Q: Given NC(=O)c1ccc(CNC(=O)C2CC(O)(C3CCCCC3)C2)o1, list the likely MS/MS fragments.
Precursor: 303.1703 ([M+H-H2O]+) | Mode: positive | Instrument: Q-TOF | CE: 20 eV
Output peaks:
TALL: 124.040,135.117,192.139,286.144,303.171
MEDIUM: 96.045,107.050,109.029,112.040,133.102,161.097,163.112,165.066,197.039,258.150
CCS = 168.3
